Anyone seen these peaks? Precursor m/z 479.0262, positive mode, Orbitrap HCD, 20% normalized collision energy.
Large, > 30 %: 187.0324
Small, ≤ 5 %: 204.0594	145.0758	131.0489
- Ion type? [M+H]+
- Molecule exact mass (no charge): 478.0189
- Elemental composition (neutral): C21H17Cl3N4OS
- What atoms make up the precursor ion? C21H18Cl3N4OS+
- Anyone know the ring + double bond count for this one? 14
- What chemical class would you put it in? Cinnamic acids and derivatives / Cinnamic acid amides
- What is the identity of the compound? salubrinal
- What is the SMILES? ClC(Cl)(Cl)C(NC(=O)C=Cc1ccccc1)NC(=S)Nc1cccc2cccnc12
